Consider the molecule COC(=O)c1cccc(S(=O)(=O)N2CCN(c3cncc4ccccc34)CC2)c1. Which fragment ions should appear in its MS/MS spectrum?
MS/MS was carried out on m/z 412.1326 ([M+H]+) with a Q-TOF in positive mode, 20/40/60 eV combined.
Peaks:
171.092: 100 (C11H11N2+); 412.134: 98 (C21H22N3O4S+); 157.076: 21 (C10H9N2+); 143.073: 16; 156.073: 8; 213.126: 8; 212.119: 6 (C13H14N3+); 170.084: 5; 129.058: 4 (C9H7N+); 169.077: 4 (C11H9N2+); 210.103: 3 (C13H12N3+); 130.065: 3 (C9H8N+)
Ion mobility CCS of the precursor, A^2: 191.2
